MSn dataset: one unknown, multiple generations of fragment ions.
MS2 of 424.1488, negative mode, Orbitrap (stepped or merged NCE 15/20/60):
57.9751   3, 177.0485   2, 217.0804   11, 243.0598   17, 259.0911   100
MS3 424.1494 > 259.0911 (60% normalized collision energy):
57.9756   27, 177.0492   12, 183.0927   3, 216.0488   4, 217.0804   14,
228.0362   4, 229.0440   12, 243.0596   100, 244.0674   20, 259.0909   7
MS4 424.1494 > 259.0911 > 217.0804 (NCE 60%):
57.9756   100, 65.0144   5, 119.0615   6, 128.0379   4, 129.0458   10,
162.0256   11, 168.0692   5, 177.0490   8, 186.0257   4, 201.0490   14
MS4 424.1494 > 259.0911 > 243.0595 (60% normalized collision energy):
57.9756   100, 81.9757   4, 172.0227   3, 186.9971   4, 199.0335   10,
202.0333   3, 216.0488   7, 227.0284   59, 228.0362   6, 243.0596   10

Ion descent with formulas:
C23H23FN3O2S- -(C9H8FNO)-> C14H15N2OS- -(C2H2O)-> C12H13N2S-
C23H23FN3O2S- -(C9H8FNO)-> C14H15N2OS- -(CH4)-> C13H11N2OS-
Q: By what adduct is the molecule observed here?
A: [M-H]-
Q: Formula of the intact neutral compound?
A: C23H24FN3O2S
Q: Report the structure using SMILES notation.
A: CCc1c(C#N)c(SCCC(=O)Nc2ccc(F)cc2)nc2c1C(=O)CC(C)(C)C2
